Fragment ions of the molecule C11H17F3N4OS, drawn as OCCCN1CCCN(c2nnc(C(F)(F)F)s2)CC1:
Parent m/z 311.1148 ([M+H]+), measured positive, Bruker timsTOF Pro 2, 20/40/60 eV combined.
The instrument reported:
123.017   40, 152.973   48, 182.000   219, 196.016   82, 208.015   79, 210.031   366, 236.047   149, 311.116   999
CCS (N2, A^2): 160.9
